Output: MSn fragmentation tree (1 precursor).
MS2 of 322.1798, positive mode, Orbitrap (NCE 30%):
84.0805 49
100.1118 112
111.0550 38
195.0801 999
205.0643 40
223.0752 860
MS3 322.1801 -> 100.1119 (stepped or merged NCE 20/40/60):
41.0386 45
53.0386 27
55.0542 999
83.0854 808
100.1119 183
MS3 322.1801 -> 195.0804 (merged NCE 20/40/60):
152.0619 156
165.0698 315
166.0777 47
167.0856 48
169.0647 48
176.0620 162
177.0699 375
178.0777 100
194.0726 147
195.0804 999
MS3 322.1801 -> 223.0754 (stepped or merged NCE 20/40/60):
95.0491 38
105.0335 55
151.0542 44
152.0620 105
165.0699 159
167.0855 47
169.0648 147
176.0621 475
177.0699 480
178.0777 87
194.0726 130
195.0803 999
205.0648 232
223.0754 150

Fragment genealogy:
C21H24NO2+ -(C15H10O2)-> C6H14N+
C21H24NO2+ -(C7H13NO)-> C14H11O+
C21H24NO2+ -(C6H13N)-> C15H11O2+
The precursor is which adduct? [M+H]+. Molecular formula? C21H23NO2. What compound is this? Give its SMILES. C1(N2C(=O)c3ccccc3C2(O)Cc2ccccc2)CCCCC1. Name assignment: 3-benzyl-2-cyclohexyl-3-hydroxyisoindol-1-one.
